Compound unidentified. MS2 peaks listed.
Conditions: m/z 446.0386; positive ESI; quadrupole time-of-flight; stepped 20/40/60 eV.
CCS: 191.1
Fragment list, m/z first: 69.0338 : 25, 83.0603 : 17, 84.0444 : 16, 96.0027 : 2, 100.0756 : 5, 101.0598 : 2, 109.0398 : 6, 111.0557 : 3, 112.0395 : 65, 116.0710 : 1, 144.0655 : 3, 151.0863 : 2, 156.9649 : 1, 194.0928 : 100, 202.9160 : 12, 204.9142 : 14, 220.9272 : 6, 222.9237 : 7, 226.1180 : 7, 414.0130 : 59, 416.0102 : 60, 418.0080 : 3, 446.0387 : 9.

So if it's [M+H]+, the molecule itself is 446.0386 - 1.0073 = 445.0313 Da.
Allowing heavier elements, C16H20BrN3O5S fits at +1.4 ppm (RDBE 8).
Explained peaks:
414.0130 C15H17BrN3O4S+, loss of methanol (CH4O)
226.1180 C10H16N3O3+, loss of C6H5BrO2S
220.9272 C6H6BrO2S+, loss of C10H15N3O3
202.9160 C6H4BrOS+, loss of C10H17N3O4
194.0928 C9H12N3O2+, loss of C7H9BrO3S
109.0398 C5H5N2O+, loss of C11H16BrNO4S
84.0444 C4H6NO+, loss of C12H15BrN2O4S
83.0603 C4H7N2+, loss of C12H14BrNO5S
69.0338 C4H5O+, loss of C12H16BrN3O4S
Substructures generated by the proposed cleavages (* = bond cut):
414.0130 *C(=O)NCCCc1nc(C(C)(C)S(=O)(=O)c2ccc(Br)cc2)no1
226.1180 *C(C)(C)c1noc(CCCNC(=O)OC)n1
220.9272 *S(=O)(=O)c1ccc(Br)cc1
194.0928 *C(=O)NCCCc1nc(C(*)(C)C)no1
Note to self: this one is COC(=O)NCCCc1nc(C(C)(C)S(=O)(=O)c2ccc(Br)cc2)no1, C16H20BrN3O5S.
